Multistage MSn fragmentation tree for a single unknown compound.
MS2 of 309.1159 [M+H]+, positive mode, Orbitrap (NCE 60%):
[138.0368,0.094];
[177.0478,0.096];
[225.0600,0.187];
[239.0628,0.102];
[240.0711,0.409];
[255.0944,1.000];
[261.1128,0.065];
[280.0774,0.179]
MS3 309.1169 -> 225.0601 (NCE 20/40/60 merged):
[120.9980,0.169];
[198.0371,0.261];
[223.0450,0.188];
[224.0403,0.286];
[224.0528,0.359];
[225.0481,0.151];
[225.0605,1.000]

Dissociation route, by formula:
C17H17N4S+ -(C3H6N3)-> C14H11NS+
formula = C17H16N4S
class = Organoheterocyclic compounds > Thienodiazepines
name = Deschloroetizolam
smiles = CCc1cc2c(s1)-n1c(C)nnc1CN=C2c1ccccc1
